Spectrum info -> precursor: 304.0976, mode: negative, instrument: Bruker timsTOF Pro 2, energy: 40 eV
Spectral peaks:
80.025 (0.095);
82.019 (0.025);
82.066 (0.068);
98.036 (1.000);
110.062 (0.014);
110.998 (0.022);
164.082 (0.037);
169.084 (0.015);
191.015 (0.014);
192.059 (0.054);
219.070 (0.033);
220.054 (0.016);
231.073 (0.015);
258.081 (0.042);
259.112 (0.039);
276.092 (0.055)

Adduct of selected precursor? [M-H]-
Formula, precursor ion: C14H15ClN5O-
Fragment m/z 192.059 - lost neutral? C3H4N4O
Elemental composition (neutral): C14H16ClN5O
Functional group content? amide; benzene ring; aryl chloride
Substance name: N-[1-(3-chlorophenyl)cyclopentyl]-2-(1H-1,2,3,4-tetrazol-1-yl)acetamide
Annotation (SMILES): C(=O)(Cn1cnnn1)NC1(c2cccc(Cl)c2)CCCC1
